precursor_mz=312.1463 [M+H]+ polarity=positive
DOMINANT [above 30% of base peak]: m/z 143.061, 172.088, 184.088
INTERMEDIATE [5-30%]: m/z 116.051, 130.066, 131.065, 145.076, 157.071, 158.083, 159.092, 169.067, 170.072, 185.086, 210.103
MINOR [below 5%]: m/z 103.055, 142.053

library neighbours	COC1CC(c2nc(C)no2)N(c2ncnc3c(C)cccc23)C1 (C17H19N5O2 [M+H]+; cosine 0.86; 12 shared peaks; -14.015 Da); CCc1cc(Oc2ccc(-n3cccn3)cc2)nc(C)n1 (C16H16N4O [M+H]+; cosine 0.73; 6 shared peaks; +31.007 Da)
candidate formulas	C16H17N5O2 (+2.6 ppm), C15H21NO6 (+6.9 ppm), C13H21N5O2S (-8.3 ppm); 28 CHNOPSFCl formulas within 10 ppm
formula	C16H17N5O2
precursor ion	C16H18N5O2+
groups	alcohol; benzene ring; pyrrolidine; pyrimidine
smiles	Cc1noc(C2CC(O)CN2c2ncnc3c(C)cccc23)n1
instrument	Bruker timsTOF Pro 2
collision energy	60 eV
ccs	173.5
